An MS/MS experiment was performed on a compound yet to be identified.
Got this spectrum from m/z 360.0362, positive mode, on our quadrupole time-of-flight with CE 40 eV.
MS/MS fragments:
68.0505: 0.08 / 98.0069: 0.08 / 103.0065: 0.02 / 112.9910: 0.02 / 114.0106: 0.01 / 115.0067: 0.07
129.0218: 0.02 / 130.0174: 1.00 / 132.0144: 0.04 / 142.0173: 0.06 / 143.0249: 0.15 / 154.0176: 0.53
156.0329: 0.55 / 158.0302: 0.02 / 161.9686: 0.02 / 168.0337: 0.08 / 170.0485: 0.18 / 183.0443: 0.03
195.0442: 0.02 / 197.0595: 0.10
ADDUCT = [M+H]+
FORMULA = C12H14ClN5O2S2
SMILES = Cc1nc(S(=O)(=O)N2CCN(c3ncc(Cl)cn3)CC2)cs1
